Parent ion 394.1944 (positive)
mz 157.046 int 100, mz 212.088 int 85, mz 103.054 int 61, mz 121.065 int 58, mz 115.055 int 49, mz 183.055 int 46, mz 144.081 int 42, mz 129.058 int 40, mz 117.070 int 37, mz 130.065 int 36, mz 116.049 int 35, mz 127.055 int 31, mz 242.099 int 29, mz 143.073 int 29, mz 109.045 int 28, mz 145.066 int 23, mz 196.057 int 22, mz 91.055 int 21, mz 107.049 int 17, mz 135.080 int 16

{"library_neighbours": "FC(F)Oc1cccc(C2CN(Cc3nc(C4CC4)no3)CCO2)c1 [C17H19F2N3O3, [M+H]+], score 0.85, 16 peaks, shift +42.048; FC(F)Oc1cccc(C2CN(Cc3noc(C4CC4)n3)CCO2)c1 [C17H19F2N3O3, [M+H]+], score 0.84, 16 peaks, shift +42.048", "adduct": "[M+H]+", "formula": "C20H25F2N3O3", "precursor_ion": "C20H26F2N3O3+", "smiles": "c1(OC(F)F)cccc(C2CN(Cc3noc(C4CCCCC4)n3)CCO2)c1", "name": "4-[(5-cyclohexyl-1,2,4-oxadiazol-3-yl)methyl]-2-[3-(difluoromethoxy)phenyl]morpholine", "instrument": "Bruker timsTOF Pro 2", "collision_energy": "60 eV", "ccs": "191.8"}
